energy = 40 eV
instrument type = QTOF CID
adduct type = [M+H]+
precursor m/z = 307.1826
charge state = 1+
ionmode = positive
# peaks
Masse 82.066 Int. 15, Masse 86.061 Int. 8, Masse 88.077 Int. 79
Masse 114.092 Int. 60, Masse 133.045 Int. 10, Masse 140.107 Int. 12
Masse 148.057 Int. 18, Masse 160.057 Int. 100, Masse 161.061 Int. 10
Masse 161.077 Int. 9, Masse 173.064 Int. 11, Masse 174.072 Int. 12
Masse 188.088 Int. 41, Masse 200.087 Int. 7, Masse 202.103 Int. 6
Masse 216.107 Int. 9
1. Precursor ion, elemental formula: C17H24FN2O2+
2. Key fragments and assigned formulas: 188.088 C12H11FN+; 160.057 C10H7FN+; 148.057 C9H7FN+; 114.092 C6H12NO+; 88.077 C4H10NO+
3. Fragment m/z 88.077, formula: C4H10NO+
4. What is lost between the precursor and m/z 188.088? C5H13NO2
5. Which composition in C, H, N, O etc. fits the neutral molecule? C17H23FN2O2
6. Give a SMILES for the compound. N1(CC(OC)OC)CCC(c2c[nH]c3cc(F)ccc23)CC1
